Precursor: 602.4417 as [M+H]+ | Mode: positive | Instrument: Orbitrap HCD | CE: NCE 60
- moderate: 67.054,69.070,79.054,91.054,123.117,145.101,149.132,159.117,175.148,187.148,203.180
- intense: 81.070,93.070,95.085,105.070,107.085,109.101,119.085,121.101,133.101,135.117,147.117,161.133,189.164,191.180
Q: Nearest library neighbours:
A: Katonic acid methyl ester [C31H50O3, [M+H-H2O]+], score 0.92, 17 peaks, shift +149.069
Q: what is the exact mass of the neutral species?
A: 601.4342
Q: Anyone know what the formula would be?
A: C36H59NO6
Q: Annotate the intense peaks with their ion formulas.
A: 189.164 C14H21+, 133.101 C10H13+, 121.101 C9H13+, 119.085 C9H11+, 109.101 C8H13+, 107.085 C8H11+, 95.085 C7H11+, 81.070 C6H9+
Q: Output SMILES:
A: C=C(C)C1CCC2(C(=O)OCC(N)(CO)CO)CCC3(C)C(CCC4C5(C)CCC(OC(C)=O)C(C)(C)C5CCC43C)C12
